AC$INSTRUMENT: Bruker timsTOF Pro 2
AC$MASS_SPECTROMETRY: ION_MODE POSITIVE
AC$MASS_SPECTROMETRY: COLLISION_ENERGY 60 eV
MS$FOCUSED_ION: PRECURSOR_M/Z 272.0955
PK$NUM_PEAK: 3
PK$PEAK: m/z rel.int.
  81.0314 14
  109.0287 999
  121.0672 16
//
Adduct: [M+H]+
Formula: C12H17NO4S
Fragments: 109.0287 C6H5O2+
Groups: amide; sulfone; furan
Smiles: Cc1occc1C(=O)N1CCS(=O)(=O)C(C)C1C
